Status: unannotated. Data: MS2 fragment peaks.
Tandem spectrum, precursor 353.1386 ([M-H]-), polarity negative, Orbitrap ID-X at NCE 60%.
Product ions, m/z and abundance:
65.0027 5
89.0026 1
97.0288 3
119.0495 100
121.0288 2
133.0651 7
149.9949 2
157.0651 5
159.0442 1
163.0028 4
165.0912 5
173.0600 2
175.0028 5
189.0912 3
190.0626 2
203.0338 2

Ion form [M-H]-; neutral M computed as 353.1386 + 1.0073 = 354.1459.
We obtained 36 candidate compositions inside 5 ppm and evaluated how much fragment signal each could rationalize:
C15H23N4O4P +0.5 ppm, 100%
C19H24F2O2S -1.8 ppm, 100%
C14H19FN6O4 +2.0 ppm, 100%
C21H22O5 -2.4 ppm, 100%
C19H21F3O3 +4.5 ppm, 91%
Coverage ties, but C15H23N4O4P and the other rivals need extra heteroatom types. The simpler C21H22O5 is right (-2.4 ppm; RDBE 11).
Major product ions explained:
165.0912 C10H13O2-, loss of C11H8O3
163.0028 C8H3O4-, loss of C13H18O
157.0651 C11H9O-, loss of C10H12O4
133.0651 C9H9O-, loss of C12H12O4
119.0495 C8H7O-, loss of C13H14O4
Candidate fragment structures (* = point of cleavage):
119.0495 *CC(*)c1ccc(O)cc1
Compound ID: Isoxanthohumol(Sophora); molecular formula C21H22O5; SMILES COc1cc(O)c(CC=C(C)C)c2c1C(=O)CC(c1ccc(O)cc1)O2
NP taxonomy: Shikimates and Phenylpropanoids / Flavonoids / Flavanones
